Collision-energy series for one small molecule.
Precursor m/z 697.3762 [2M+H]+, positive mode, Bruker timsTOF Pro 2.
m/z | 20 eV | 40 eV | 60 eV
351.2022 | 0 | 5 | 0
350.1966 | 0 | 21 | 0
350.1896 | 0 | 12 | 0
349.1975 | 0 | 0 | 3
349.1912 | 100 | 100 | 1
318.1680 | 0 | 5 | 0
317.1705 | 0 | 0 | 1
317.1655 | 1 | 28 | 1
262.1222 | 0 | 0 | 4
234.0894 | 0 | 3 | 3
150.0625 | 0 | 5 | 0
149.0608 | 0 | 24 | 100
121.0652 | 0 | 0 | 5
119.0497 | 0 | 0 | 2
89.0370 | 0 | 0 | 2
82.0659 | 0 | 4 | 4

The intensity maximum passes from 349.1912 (C22H25N2O2+) at low energy to 149.0608 (C9H9O2+) at high energy.
- Neutral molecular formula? C22H24N2O2
- Which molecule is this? 2-{1-[3-(methoxymethyl)benzoyl]piperidin-4-yl}-1H-indole
- Canonical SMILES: COCc1cccc(C(=O)N2CCC(c3cc4ccccc4[nH]3)CC2)c1
